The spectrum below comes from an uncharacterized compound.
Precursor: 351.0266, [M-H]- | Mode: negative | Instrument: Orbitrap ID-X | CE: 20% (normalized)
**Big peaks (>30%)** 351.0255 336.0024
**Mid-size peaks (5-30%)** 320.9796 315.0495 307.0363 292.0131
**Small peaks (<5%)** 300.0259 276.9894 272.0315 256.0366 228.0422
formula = C16H13ClO7
groups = ketone; phenol; alcohol; methoxy; benzene ring
smiles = COC1=C(Cl)C(C)(O)c2c(oc(=O)c3c(O)cc(OC)cc23)C1=O
name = (1R)-2-chloro-1,7-dihydroxy-3,9-dimethoxy-1-methylbenzo[c]chromene-4,6-dione
reported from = Rhizopycnis vagum
